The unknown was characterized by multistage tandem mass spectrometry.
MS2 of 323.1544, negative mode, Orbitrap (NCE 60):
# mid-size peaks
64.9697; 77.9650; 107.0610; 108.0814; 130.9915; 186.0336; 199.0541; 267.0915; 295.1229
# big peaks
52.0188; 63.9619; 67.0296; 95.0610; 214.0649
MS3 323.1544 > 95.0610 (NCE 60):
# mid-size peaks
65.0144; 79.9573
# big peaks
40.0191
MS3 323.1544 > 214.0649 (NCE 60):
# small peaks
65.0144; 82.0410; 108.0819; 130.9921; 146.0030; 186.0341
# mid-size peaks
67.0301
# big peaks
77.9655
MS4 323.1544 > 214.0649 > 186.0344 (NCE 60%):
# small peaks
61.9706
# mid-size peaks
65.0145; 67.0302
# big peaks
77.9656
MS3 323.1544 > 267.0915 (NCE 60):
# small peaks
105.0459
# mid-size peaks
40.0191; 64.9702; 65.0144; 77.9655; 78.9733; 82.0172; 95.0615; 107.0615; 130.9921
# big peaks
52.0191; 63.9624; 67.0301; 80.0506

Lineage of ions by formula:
C15H23N4O2S- -(C10H16N2O2S)-> C5H7N2-
C15H23N4O2S- -(C7H11N)-> C8H12N3O2S- -(C2H4)-> C6H8N3O2S-
C15H23N4O2S- -(C4H8)-> C11H15N4O2S-
ADDUCT	[M-H]-
FORMULA	C15H24N4O2S
SMILES	O=S(=O)(NC1CCNC12CCC2)c1ccnn1CC1CCC1
